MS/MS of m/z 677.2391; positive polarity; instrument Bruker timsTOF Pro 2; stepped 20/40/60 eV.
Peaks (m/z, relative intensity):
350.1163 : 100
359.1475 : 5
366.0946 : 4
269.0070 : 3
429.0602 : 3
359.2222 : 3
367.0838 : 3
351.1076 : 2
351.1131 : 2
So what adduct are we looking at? [2M+Na]+. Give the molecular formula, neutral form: C14H21N3O4S. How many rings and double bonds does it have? 6.
